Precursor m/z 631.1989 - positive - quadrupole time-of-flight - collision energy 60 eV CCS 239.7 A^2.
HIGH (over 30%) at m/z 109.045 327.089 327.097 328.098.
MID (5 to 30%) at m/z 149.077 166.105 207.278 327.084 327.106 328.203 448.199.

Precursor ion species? [2M+Na]+. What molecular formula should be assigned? C16H17FN2OS. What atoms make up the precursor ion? C32H34F2N4NaO2S2+. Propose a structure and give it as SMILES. c1sc(C)nc1CC(=O)NC(c1ccc(F)cc1)C1CC1.
